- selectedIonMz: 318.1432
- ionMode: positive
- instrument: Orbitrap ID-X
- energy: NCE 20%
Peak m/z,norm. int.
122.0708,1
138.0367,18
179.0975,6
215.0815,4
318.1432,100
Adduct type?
[M+H]+
Candidate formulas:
C16H22ClF2NO (+0.4 ppm), C17H20FN3S (-0.9 ppm), C10H20N7O3P (-1.9 ppm), C12H23N5OS2 (+4.8 ppm); 18 CHNOPSFCl formulas within 5 ppm
Q: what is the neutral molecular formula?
C17H20FN3S
What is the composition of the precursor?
C17H21FN3S+
Fragment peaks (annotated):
179.0975 C10H12FN2+, 138.0367 C7H8NS+
Detected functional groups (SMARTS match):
tertiary amine; aniline nitrogen; benzene ring; piperazine; thiazole; aryl fluoride
Proposed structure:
Fc1ccccc1N1CCN(Cc2csc(C3CC3)n2)CC1
